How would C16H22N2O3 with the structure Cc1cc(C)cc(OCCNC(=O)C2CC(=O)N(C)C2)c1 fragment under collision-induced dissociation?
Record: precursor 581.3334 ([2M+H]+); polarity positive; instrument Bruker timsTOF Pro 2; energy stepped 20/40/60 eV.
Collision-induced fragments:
98.0597=2 = C5H8NO+ | 123.0813=3 = C8H11O+ | 126.0556=41 = C6H8NO2+ | 169.0979=52 = C8H13N2O2+ | 170.0606=3 = C11H8NO+ | 291.1708=100 = C16H23N2O3+
